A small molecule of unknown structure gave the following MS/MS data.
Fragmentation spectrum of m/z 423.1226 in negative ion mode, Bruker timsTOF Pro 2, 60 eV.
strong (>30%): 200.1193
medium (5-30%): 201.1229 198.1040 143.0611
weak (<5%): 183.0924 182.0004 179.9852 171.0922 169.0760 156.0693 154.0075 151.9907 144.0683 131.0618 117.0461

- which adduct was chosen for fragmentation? [M-H]-
- Molecular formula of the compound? C22H21ClN4O3
- What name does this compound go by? 4-{2-[4-(1H-1,3-benzodiazol-2-yl)piperidin-1-yl]-2-oxoethyl}-6-chloro-3,4-dihydro-2H-1,4-benzoxazin-3-one
- Best-matching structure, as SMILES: O=C(CN1C(=O)COc2ccc(Cl)cc21)N1CCC(c2nc3ccccc3[nH]2)CC1
